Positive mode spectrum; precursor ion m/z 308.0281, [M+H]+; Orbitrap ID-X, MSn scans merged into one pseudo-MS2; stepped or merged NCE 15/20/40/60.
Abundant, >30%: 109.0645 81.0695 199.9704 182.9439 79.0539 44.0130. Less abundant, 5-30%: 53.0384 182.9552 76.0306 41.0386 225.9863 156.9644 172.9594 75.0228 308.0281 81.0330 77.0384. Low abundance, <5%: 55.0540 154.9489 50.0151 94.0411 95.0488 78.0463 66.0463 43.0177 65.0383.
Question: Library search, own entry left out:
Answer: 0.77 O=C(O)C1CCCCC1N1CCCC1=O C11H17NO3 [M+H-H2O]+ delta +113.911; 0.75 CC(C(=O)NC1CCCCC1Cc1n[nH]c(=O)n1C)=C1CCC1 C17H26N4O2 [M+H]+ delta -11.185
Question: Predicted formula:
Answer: C14H14BrNO2
Question: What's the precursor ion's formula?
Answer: C14H15BrNO2+
Question: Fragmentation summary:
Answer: 199.9704 C7H7BrNO+, 182.9439 C7H4BrO+, 109.0645 C7H9O+, 81.0695 C6H9+, 79.0539 C6H7+
Question: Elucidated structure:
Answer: CC(Cc1ccoc1)NC(=O)c1cccc(Br)c1
